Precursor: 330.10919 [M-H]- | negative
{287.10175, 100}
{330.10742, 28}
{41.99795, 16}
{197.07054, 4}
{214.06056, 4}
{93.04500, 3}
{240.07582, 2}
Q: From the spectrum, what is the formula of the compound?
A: C16H17N3O5
Q: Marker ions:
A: 41.99795 = cyanate
Q: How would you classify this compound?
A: Nucleosides, nucleotides, and analogues > Pyrimidine nucleosides > Pyrimidine 2-deoxyribonucleosides
Q: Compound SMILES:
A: C1(n2ccc(NC(=O)c3ccccc3)nc2=O)CC(O)C(CO)O1
Q: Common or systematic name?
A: N4-Benzoyl-2'-deoxycytidine
Q: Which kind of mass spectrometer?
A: Orbitrap ID-X
Q: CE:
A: 20% (normalized)
